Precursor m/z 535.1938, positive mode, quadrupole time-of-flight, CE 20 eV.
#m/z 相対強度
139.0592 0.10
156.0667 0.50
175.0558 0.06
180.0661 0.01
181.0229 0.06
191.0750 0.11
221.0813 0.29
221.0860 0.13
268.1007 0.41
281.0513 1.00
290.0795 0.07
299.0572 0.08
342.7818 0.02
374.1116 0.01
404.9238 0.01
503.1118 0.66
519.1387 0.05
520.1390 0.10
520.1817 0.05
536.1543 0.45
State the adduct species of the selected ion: [2M+H]+
Q: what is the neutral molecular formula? C13H17NO3S
Can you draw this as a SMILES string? Cc1cc(C(C)NC(=O)C2CC2C(=O)O)c(C)s1
